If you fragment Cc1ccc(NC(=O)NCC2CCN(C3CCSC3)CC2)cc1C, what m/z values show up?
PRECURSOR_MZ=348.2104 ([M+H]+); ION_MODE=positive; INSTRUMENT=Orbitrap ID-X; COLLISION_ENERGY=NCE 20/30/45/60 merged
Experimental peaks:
44.979 92 CHS+
53.038 20 C4H5+
58.995 23 C2H3S+
85.010 49 C4H5S+
87.026 999 C4H7S+
98.096 70 C6H12N+
122.096 46 C8H12N+
141.102 60 C7H13N2O+
184.115 118 C10H18NS+
201.142 35 C10H21N2S+
227.121 795 C11H19N2OS+
348.210 839 C19H30N3OS+
